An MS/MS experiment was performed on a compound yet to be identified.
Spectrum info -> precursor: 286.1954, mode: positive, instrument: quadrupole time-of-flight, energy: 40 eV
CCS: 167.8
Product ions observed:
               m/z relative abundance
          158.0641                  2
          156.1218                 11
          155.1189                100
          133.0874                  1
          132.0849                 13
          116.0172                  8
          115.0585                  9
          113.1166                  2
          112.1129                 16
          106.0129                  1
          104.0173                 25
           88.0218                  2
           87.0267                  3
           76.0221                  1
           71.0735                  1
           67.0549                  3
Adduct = [M+H]+
Neutral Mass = 285.1875
Precursor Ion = C14H28N3OS+
Fragments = 155.1189 C8H15N2O+; 132.0849 C6H14NS+; 115.0585 C6H11S+; 112.1129 C7H14N+; 104.0173 C3H6NOS+
Formula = C14H27N3OS
Smiles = CC1CCSCCN1C(=O)NC1CCC(N(C)C)C1
